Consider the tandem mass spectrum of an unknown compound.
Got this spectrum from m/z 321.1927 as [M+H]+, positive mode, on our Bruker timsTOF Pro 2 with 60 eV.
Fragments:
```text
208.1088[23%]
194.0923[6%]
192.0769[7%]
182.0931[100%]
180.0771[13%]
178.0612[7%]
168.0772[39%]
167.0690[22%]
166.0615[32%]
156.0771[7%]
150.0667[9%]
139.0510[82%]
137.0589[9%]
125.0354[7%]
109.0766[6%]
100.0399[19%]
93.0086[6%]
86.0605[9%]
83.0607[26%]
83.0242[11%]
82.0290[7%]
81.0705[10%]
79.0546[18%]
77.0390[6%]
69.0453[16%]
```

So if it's [M+H]+, the molecule itself is 321.1927 - 1.0073 = 320.1854 Da.
10 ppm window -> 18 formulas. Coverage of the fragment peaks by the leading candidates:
C16H24N4O3 +1.8 ppm, 99%
C11H25ClN8O +4.5 ppm, 86%
C10H25N8O2P +5.0 ppm, 88%
C9H21FN10O2 +6.6 ppm, 84%
C14H23F3N4O +9.5 ppm, 75%
Fragment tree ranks C16H24N4O3 first (+1.8 ppm, RDBE 7).
Annotated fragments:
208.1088 C10H14N3O2+, loss of C6H11NO
182.0931 C8H12N3O2+, loss of C8H13NO
180.0771 C8H10N3O2+, loss of C8H15NO
168.0772 C7H10N3O2+, loss of C9H15NO
166.0615 C7H8N3O2+, loss of C9H17NO
139.0510 C6H7N2O2+, loss of C10H18N2O
83.0607 C4H7N2+, loss of C12H18N2O3
81.0705 C6H9+, loss of C10H16N4O3
79.0546 C6H7+, loss of C10H18N4O3
Likely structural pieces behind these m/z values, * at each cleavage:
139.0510 *c1nc(OC)cc(OC)n1
Output: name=1-[1-(4,6-dimethoxypyrimidin-2-yl)azepan-4-yl]pyrrolidin-2-one; formula=C16H24N4O3; smiles=COc1cc(OC)nc(N2CCCC(N3CCCC3=O)CC2)n1
